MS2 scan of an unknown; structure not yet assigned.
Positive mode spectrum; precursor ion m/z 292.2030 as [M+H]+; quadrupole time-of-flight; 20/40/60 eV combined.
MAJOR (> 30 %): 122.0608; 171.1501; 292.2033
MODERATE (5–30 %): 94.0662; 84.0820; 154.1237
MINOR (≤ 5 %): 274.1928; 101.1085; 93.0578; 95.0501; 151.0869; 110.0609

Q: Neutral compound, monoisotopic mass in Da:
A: 291.1947
Q: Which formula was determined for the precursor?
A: C16H26N3O2+
Q: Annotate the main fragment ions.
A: 171.1501 C9H19N2O+, 154.1237 C9H16NO+, 122.0608 C7H8NO+, 94.0662 C6H8N+, 84.0820 C5H10N+
Q: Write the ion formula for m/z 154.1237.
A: C9H16NO+
Q: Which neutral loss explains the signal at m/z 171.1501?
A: C7H7NO
Q: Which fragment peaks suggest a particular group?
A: 84.0820 = tetrahydropyridinium (piperidine type)
Q: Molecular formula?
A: C16H25N3O2
Q: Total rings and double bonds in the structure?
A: 6
Q: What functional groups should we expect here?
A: amide; phenol; secondary amine; pyridine; piperidine
Q: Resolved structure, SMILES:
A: CC(C)C(=O)N1CCC(NCc2nc(C)ccc2O)CC1
Q: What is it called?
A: 1-(4-{[(3-hydroxy-6-methylpyridin-2-yl)methyl]amino}piperidin-1-yl)-2-methylpropan-1-one
